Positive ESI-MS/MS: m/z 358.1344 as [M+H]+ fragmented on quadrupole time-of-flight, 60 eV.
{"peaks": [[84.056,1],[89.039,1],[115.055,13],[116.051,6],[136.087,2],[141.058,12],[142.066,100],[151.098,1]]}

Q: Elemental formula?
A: C17H19N5O2S
Q: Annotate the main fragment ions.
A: 142.066 C10H8N+; 141.058 C10H7N+
Q: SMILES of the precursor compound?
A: Cc1nc2n(n1)CCCC2NS(=O)(=O)Cc1cccc2cccnc12
Q: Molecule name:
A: N-{2-methyl-5H,6H,7H,8H-[1,2,4]triazolo[1,5-a]pyridin-8-yl}-1-(quinolin-8-yl)methanesulfonamide
